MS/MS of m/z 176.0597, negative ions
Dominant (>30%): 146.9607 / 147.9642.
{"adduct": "[M+Cl]-", "formula": "C6H11N3O", "instrument": "Orbitrap ID-X", "collision_energy": "NCE 20"}
